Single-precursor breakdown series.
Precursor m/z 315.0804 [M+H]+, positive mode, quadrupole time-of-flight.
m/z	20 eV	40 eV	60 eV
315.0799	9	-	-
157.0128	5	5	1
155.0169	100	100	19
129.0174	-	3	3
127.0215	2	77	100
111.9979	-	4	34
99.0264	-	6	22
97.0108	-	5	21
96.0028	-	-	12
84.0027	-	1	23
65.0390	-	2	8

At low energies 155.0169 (C7H7O2S+) dominates the spectrum; 127.0215 (C6H7OS+) does so at high energies.
1. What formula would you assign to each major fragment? 155.0169 C7H7O2S+, 127.0215 C6H7OS+, 111.9979 C5H4OS+, 99.0264 C5H7S+, 97.0108 C5H5S+, 96.0028 C5H4S+, 84.0027 C4H4S+
2. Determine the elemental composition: C16H14N2O3S
3. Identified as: methyl 5-[(8-methyl-4-oxo-3,4-dihydroquinazolin-3-yl)methyl]thiophene-2-carboxylate
4. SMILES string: COC(=O)c1ccc(Cn2cnc3c(C)cccc3c2=O)s1
